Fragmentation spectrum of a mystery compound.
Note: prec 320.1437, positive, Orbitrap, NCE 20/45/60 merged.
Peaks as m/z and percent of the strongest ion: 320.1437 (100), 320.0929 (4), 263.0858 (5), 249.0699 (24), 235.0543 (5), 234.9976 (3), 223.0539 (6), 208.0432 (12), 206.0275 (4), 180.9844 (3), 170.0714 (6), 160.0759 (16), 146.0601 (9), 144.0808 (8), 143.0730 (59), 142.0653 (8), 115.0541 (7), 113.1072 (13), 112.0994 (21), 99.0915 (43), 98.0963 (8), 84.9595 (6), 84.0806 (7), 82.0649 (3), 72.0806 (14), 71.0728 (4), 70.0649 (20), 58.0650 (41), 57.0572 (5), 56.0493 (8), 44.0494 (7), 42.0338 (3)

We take [M+H]+, so the intact neutral weighs 320.1437 - 1.0073 = 319.1364 Da.
Against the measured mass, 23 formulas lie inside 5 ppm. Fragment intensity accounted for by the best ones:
C11H16F3N7O -1.3 ppm, 78%
C14H15F2N7 +2.3 ppm, 90%
C16H21N3O2S +3.1 ppm, 97%
Most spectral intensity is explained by C16H21N3O2S; it sits at +3.1 ppm with RDBE 8.
Fragment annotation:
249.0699 C12H13N2O2S+, loss of C4H9N
208.0432 C10H10NO2S+, loss of C6H12N2
143.0730 C10H9N+, loss of C6H13N2O2S
113.1072 C6H13N2+, loss of C10H9NO2S
112.0994 C6H12N2+, loss of C10H10NO2S
99.0915 C5H11N2+, loss of C11H11NO2S
72.0806 C4H10N+, loss of C12H12N2O2S
70.0649 C4H8N+, loss of C12H14N2O2S
58.0650 C3H8N+, loss of C13H14N2O2S
Assign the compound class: Organoheterocyclic compounds > Isoquinolines and derivatives
All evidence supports C16H21N3O2S with the connectivity Cc1cncc2cccc(S(=O)(=O)N3CCCNCC3C)c12.
